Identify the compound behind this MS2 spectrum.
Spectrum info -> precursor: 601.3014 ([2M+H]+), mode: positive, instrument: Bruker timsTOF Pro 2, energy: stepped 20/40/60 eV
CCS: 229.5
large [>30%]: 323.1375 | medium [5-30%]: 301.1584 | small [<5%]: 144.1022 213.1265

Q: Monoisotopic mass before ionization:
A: 300.1474
Q: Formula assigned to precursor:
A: C34H41N4O6+
Q: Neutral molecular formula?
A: C17H20N2O3
Q: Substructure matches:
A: ester; amide; methoxy; benzene ring; indole
Q: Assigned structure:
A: COC(=O)C(C)N(C(=O)Cc1c[nH]c2ccccc12)C1CC1
